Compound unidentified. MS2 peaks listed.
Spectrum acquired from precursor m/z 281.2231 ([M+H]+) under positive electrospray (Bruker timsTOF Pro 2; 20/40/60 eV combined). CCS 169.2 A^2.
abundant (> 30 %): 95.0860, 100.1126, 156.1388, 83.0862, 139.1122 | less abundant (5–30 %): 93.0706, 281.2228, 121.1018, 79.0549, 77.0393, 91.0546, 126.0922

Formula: C16H28N2O2
Smiles: CC(C)=CCCNC(=O)NC1CCCC12CCOCC2
